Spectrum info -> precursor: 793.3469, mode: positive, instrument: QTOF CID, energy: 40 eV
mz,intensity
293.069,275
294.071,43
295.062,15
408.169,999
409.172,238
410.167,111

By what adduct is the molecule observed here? [2M+Na]+. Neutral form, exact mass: 385.1784. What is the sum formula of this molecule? C16H27N5O4S.
